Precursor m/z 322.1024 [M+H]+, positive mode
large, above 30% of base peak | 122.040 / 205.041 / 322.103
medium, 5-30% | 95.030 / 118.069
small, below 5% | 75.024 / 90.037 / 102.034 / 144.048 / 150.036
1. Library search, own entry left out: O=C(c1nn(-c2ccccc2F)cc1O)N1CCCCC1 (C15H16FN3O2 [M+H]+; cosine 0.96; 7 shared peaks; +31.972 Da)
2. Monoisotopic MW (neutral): 321.0947
3. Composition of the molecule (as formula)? C15H16FN3O2S
4. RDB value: 9
5. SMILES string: O=C(c1nn(-c2ccccc2F)cc1O)N1CCCSCC1
6. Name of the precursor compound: 1-(2-fluorophenyl)-3-(1,4-thiazepane-4-carbonyl)-1H-pyrazol-4-ol
7. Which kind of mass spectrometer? Bruker timsTOF Pro 2
8. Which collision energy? 20/40/60 eV combined
9. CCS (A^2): 171.4
